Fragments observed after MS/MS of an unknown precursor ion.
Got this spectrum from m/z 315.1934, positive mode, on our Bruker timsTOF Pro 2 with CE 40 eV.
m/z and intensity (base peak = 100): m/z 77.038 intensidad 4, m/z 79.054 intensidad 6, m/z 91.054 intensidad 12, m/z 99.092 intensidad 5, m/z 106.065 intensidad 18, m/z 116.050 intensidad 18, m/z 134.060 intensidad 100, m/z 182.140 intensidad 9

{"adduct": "[M+H]+", "neutral_mass": "314.1855", "precursor_ion": "C16H23N6O+", "fragments": "182.140 C8H16N5+, 134.060 C8H8NO+, 116.050 C8H6N+, 106.065 C7H8N+, 91.054 C7H7+", "diagnostic_ions": "77.038 = phenyl", "formula": "C16H22N6O", "rdbe": "9", "groups": "amide, tertiary amine, aniline nitrogen, benzene ring, piperazine", "name": "N-methyl-2-{4-[(5-methyl-1H-1,2,4-triazol-3-yl)methyl]piperazine-1-carbonyl}aniline", "smiles": "CNc1ccccc1C(=O)N1CCN(Cc2n[nH]c(C)n2)CC1"}
